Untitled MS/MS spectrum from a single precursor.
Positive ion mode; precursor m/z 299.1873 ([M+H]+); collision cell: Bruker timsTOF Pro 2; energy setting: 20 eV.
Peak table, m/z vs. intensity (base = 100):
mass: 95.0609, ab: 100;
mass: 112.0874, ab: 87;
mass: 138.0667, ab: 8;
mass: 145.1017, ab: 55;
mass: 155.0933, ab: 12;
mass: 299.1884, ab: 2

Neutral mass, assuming [M+H]+: 299.1873 - 1.0073 = 298.1800 Da.
Exam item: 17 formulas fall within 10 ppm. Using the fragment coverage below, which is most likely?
C14H23FN4O2 -1.6 ppm, 100%
C17H22N4O +2.2 ppm, 100%
C15H27N2O2P -3.3 ppm, 100%
C10H19FN10 +7.4 ppm, 100%
Fragments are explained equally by C17H22N4O and C10H19FN10; identified formula C17H22N4O (+2.2 ppm, RDBE 9).
Key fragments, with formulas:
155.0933 C6H11N4O+, loss of C11H12
145.1017 C11H13+, loss of C6H10N4O
138.0667 C6H8N3O+, loss of C11H15N
112.0874 C5H10N3+, loss of C12H13NO
95.0609 C5H7N2+, loss of C12H16N2O
Each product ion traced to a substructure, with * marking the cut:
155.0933 *NC(=O)NCc1cn(C)cn1
145.1017 *C1c2cc(C)ccc2CC1C
138.0667 *C(=O)NCc1cn(C)cn1
112.0874 *NCc1cn(C)cn1
Record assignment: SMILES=N(Cc1cn(C)cn1)C(=O)NC1c2cc(C)ccc2CC1C; formula=C17H22N4O
